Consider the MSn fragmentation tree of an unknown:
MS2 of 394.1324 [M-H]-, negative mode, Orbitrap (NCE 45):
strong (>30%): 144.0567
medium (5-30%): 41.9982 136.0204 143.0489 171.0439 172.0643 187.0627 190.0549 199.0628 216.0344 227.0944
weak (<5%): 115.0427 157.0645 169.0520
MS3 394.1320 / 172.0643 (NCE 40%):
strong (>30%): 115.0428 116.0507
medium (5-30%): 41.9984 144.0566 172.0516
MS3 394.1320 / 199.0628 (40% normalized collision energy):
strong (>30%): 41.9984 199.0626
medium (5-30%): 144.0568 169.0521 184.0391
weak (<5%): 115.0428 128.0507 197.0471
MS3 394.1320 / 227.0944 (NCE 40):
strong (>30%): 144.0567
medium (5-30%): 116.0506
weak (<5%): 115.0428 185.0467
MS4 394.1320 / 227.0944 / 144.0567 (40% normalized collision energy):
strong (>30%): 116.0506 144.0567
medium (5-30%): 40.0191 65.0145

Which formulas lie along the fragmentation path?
C20H17FN5O3-, minus C10H10FNO2 gives C10H7N4O-
C20H17FN5O3-, minus C8H6FNO2 gives C12H11N4O-, minus C4H5NO gives C8H6N3-
Question: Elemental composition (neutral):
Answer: C20H18FN5O3
Question: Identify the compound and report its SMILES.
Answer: COc1ccc(C2=NOC(CNC(=O)c3cn[nH]c3-c3ccncc3)C2)cc1F
